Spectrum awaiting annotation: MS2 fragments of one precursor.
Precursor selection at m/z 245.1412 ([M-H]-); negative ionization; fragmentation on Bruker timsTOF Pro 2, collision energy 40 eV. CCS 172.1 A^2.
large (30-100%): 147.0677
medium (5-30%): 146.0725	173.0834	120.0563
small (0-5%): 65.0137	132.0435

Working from [M-H]-: M = 245.1412 + 1.0073 = 246.1485 Da.
Only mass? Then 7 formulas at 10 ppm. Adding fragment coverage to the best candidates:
C13H18N4O +1.7 ppm, 100%
C11H23N2O2P -5.0 ppm, 98%
C12H23ClN2O -5.7 ppm, 90%
C12H22O5 +7.1 ppm, 84%
Formula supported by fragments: C13H18N4O, +1.7 ppm, RDBE 7.
Fragment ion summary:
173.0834 C9H9N4-, loss of C4H8O
147.0677 C7H7N4-, loss of C6H10O
146.0725 C8H8N3-, loss of C5H9NO
120.0563 C6H6N3-, loss of C7H11NO
Substructure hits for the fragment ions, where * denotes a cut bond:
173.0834 *C(C)Nc1cc(C#N)nc(CC)n1
147.0677 *Nc1cc(C#N)nc(CC)n1
146.0725 *c1cc(NC(*)C)nc(CC)n1
120.0563 *Nc1cc(*)nc(CC)n1
Compound: 2-ethyl-6-({1-[1-(hydroxymethyl)cyclopropyl]ethyl}amino)pyrimidine-4-carbonitrile. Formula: C13H18N4O. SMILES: CCc1nc(C#N)cc(NC(C)C2(CO)CC2)n1.
